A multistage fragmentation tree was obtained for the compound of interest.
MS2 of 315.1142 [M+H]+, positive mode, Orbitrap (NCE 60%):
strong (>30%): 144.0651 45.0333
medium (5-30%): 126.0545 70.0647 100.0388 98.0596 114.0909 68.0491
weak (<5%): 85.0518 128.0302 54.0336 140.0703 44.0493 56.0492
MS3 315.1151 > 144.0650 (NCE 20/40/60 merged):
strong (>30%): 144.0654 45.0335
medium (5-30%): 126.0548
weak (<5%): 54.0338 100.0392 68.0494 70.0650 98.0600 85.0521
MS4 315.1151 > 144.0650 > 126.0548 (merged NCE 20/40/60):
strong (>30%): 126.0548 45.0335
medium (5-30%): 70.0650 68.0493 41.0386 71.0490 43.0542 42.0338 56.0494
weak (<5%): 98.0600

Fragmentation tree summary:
C14H17F2N2O4+ -(C8H7F2NO)-> C6H10NO3+ -(H2O)-> C6H8NO2+
{"formula": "C14H16F2N2O4", "smiles": "O=C(CC(C(=O)O)N1CCOCC1)Nc1ccc(F)cc1F"}
